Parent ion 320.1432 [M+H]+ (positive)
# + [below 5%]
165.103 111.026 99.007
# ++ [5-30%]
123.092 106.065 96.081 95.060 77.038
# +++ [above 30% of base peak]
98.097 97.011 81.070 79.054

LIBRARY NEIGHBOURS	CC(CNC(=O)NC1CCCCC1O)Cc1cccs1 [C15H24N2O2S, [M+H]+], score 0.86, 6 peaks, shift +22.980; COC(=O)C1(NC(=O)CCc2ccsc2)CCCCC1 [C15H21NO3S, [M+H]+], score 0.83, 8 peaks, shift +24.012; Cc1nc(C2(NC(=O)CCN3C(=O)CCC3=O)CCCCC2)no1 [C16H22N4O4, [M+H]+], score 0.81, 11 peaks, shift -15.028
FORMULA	C16H21N3O2S
PRECURSOR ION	C16H22N3O2S+
FRAGMENTS	98.097 C6H12N+, 97.011 C5H5S+, 81.070 C6H9+
SMILES	Cc1nc(C2(NC(=O)CCc3cccs3)CCCCC2)no1
NAME	N-[1-(5-methyl-1,2,4-oxadiazol-3-yl)cyclohexyl]-3-(thiophen-2-yl)propanamide
INSTRUMENT	Bruker timsTOF Pro 2
COLLISION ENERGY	60 eV
CCS	168.3
